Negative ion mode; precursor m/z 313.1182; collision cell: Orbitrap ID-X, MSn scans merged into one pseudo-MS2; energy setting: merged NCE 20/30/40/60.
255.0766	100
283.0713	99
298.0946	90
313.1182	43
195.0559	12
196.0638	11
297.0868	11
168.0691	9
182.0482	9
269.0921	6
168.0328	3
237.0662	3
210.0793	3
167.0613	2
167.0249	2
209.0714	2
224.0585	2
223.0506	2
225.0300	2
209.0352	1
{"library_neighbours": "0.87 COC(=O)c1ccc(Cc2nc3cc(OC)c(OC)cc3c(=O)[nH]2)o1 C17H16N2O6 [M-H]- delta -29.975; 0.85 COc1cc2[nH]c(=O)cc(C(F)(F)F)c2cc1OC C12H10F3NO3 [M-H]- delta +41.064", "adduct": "[M-H]-", "candidate_formulas": "C7H20Cl2N10 (+1.7 ppm), C10H23FN4O2S2 (+2.6 ppm), C17H18N2O4 (-3.8 ppm); 23 CHNOPSFCl formulas within 5 ppm", "formula": "C17H18N2O4", "fragments": "298.0946 C16H14N2O4-; 297.0868 C16H13N2O4-; 283.0713 C15H11N2O4-; 269.0921 C15H13N2O3-; 255.0766 C14H11N2O3-; 237.0662 C14H9N2O2-; 196.0638 C12H8N2O-; 195.0559 C12H7N2O-", "groups": "ester; methoxy; benzene ring; pyridine; indole", "name": "DMCM", "smiles": "CCc1c(C(=O)OC)ncc2[nH]c3cc(OC)c(OC)cc3c12"}
